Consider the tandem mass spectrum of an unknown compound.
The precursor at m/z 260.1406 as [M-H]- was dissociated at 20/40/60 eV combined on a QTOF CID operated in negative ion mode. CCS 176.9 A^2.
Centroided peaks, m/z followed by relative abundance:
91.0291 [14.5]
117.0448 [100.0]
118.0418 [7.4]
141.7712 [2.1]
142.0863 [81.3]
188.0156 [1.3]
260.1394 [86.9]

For [M-H]- the neutral molecule weighs 260.1406 + 1.0073 = 261.1479.
Entry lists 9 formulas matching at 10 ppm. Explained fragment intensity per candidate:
C14H19N3O2 +0.6 ppm, 98%
C7H19N9S -2.1 ppm, 46%
C12H24NO3P -5.8 ppm, 91%
C13H24ClNO2 -6.4 ppm, 91%
C7H16FN9O +6.5 ppm, 50%
The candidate C14H19N3O2 wins on explained fragment intensity; error +0.6 ppm, RDBE 7.
Subformula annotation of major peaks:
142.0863 C7H12NO2-, loss of C7H6N2
117.0448 C7H5N2-, loss of C7H13NO2
Structural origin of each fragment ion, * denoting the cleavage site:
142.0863 *C(=O)NC(CO)CC(C)C
117.0448 *c1cnc2ccccn12
Formula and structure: C14H19N3O2; CC(C)CC(CO)NC(=O)c1cnc2ccccn12
